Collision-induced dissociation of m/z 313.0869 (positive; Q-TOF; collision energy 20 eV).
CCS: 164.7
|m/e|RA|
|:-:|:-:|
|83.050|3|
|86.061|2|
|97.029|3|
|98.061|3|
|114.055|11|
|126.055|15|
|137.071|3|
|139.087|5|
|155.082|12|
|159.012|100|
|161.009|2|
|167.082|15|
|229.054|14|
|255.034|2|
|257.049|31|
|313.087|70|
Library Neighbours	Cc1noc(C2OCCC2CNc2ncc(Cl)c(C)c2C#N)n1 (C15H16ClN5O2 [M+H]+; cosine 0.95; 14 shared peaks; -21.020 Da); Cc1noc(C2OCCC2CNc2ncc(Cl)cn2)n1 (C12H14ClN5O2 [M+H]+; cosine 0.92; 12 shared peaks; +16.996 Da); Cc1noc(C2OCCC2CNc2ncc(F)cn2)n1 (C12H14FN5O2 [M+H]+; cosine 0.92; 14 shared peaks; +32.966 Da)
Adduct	[M+H]+
Neutral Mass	312.0789
Candidate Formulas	C13H14ClFN4O2 (+2.2 ppm), C13H16F4O2S (-3.5 ppm), C19H14F2S (+3.8 ppm), C10H18Cl2F4N2 (+4.2 ppm), C13H16N2O5S (+5.2 ppm); 65 CHNOPSFCl formulas within 10 ppm
Formula	C13H14ClFN4O2
Groups	pyridine, aryl fluoride, aryl chloride
Smiles	Cc1noc(C2OCCC2CNc2ncc(Cl)cc2F)n1
